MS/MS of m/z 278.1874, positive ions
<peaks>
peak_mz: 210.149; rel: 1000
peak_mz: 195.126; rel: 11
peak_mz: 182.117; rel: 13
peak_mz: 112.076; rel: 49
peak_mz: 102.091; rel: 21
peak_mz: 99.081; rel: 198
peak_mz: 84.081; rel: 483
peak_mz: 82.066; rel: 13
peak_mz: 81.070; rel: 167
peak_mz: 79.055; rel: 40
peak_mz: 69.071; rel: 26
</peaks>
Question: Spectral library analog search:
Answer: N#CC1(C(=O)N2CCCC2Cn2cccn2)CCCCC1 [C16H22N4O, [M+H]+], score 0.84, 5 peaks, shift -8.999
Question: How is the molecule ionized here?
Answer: [M+H]+
Question: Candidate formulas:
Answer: C13H28NO3P (-2.0 ppm), C14H28ClNO2 (-2.6 ppm), C15H23N3O2 (+4.0 ppm), C12H27N3O2S (-8.2 ppm), C8H20FN9O (+9.5 ppm); 9 CHNOPSFCl formulas within 10 ppm
Question: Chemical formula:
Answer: C15H23N3O2
Question: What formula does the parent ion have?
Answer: C15H24N3O2+
Question: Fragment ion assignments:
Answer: 210.149 C12H20NO2+, 112.076 C6H10NO+, 99.081 C6H11O+, 84.081 C5H10N+, 81.070 C6H9+, 79.055 C6H7+
Question: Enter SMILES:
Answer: CC1(C(=O)N2CCCC2Cn2cccn2)CCOCC1
Question: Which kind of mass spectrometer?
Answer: Bruker timsTOF Pro 2
Question: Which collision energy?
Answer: 40 eV
